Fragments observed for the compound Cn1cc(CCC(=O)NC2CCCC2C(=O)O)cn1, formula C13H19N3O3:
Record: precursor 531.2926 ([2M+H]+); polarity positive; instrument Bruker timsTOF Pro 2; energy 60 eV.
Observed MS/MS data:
95.0497 999 C6H7O+
95.0604 742 C5H7N2+
112.0751 859 C6H10NO+
137.0705 879 C7H9N2O+
137.0894 214
248.1411 245 C13H18N3O2+
Ion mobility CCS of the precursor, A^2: 220.3
